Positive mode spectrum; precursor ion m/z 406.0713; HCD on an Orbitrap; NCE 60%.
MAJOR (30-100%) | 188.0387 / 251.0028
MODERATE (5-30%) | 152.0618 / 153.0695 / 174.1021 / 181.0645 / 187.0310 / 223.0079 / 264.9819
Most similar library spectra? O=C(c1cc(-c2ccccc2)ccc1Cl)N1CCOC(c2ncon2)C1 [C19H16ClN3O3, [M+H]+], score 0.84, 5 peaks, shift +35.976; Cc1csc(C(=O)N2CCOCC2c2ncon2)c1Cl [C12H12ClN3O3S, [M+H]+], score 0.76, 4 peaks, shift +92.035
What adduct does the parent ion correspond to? [M+H]+
Enter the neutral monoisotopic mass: 405.0647
Which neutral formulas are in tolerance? C16H13F2N7S2 (-0.4 ppm), C18H17ClN3O4P (-1.2 ppm), C19H17Cl2N3O3 (-1.7 ppm), C12H16ClF4N5O2S (-2.3 ppm), C14H19ClF3NO5S (+3.9 ppm); 107 CHNOPSFCl formulas within 5 ppm
Formula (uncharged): C19H17Cl2N3O3
SMILES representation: CC1COC(Cn2cncn2)(c2ccc(Oc3ccc(Cl)cc3)cc2Cl)O1
Compound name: Difenoconazole
